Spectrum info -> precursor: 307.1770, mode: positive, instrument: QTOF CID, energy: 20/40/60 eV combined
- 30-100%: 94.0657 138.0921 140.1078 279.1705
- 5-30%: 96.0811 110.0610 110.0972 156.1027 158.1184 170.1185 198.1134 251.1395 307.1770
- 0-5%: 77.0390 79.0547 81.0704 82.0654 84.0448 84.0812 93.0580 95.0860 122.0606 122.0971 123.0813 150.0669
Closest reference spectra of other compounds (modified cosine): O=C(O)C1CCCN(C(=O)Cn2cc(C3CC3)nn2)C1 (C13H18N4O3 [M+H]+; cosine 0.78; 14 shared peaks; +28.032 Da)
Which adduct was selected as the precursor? [M+H]+
Formula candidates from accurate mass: C15H22N4O3 (+1.7 ppm), C9H23N8O2P (+5.1 ppm), C10H22F4N4O2 (+6.0 ppm), C15H22F4N2 (-7.1 ppm), C13H21F3N4O (+9.7 ppm); 15 CHNOPSFCl formulas within 10 ppm
Formula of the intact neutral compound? C15H22N4O3
What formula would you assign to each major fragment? 198.1134 C10H16NO3+, 156.1027 C8H14NO2+, 140.1078 C8H14NO+, 138.0921 C8H12NO+, 94.0657 C6H8N+
Structure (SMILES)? O=C(O)CCC1CCCCN1C(=O)Cn1cc(C2CC2)nn1
